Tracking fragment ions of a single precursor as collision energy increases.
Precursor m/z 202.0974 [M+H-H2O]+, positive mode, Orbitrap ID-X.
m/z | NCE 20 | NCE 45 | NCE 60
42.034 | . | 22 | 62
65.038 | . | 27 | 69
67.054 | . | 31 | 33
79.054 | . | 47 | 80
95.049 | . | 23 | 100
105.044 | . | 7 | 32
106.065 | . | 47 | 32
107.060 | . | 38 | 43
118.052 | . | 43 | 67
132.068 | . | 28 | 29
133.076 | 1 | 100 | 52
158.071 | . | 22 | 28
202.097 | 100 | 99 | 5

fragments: 158.071 C9H8N3+, 106.065 C7H8N+, 79.054 C6H7+
formula: C11H13N3O2
smiles: Cc1cc(C(=O)O)c(C)n1-c1cnn(C)c1
